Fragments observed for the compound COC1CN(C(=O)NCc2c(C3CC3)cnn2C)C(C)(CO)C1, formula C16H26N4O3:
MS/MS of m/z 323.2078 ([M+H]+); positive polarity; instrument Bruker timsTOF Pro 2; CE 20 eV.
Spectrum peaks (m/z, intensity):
mz_array = [172.097, 123.092, 135.092, 146.118, 178.098, 201.124, 323.208, 140.071, 152.119]
intensity_array = [100, 69, 30, 18, 13, 11, 9, 3, 2]
CCS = 177.3
